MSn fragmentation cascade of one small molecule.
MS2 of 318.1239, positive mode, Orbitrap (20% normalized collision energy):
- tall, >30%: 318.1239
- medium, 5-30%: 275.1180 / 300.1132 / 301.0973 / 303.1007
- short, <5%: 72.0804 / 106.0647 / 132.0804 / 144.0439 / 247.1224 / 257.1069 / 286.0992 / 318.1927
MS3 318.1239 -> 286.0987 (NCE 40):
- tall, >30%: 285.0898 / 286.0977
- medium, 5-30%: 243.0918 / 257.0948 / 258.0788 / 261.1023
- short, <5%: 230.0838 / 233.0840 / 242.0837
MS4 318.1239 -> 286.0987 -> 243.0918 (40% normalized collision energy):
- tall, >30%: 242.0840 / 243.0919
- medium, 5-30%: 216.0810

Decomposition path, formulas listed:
C19H16N3O2+ -(CH4O)-> C18H12N3O+ -(CHNO)-> C17H11N2+
Question: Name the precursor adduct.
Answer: [M+H]+
Question: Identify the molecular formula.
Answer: C19H15N3O2
Question: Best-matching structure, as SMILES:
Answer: Cn1cc(C2=C(c3cccc(N)c3)C(=O)NC2=O)c2ccccc21
Question: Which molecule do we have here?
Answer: CP21R7
